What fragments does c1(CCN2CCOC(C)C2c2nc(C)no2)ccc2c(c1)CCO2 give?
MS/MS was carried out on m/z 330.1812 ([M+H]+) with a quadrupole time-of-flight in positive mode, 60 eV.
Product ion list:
MAJOR [30-100%]: 91.0548 147.0812. MODERATE [5-30%]: 77.0395 79.0551 103.0550 107.0499 117.0708 119.0862 127.0549 128.0627 132.0577. MINOR [0-5%]: 104.0627 105.0700 115.0547 131.0502 145.0658.
Ion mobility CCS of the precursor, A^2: 173.2
